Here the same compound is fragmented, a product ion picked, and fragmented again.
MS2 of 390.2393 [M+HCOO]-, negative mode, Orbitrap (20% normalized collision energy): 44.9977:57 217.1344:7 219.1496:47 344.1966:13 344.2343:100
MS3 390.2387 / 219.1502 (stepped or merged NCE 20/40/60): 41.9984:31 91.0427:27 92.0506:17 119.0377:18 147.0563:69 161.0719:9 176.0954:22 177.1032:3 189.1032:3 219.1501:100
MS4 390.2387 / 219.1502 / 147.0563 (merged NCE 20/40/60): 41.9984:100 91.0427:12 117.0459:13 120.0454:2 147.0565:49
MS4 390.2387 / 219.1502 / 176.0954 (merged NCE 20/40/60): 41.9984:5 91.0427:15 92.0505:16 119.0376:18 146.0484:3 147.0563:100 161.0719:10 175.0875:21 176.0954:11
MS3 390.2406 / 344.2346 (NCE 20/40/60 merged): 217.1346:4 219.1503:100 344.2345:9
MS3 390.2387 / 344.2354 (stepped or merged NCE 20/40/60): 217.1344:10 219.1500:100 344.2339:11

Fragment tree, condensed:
C21H32N3O4-, minus C8H13NO3 gives C13H19N2O-, minus C5H12 gives C8H7N2O-
C21H32N3O4-, minus C8H13NO3 gives C13H19N2O-, minus C3H7 gives C10H12N2O-
C21H32N3O4-, minus CH2O2 gives C20H30N3O2-
C21H32N3O4-, minus CH2O2 gives C20H30N3O2-
Formula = C20H31N3O2
Smiles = c1cc(C(=O)N(CCC)CCC)ccc1NC(=O)NC1CCCCC1
